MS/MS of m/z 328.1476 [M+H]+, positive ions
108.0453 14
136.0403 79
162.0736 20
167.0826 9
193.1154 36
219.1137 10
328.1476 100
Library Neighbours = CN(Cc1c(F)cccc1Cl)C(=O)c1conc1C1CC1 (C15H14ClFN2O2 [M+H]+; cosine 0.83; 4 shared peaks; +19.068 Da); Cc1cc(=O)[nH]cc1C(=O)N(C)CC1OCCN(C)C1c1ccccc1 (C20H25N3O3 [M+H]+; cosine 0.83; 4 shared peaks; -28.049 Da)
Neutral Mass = 327.1394
Formula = C15H19F2N3O3
Precursor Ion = C15H20F2N3O3+
Fragments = 193.1154 C8H15F2N2O+; 162.0736 C7H10F2NO+
Groups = amide
Smiles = CN(C(=O)c1conc1C1CC1)C1CC(NC(=O)C(C)(F)F)C1
Instrument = Bruker timsTOF Pro 2
Collision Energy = 20 eV
Ccs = 175.1
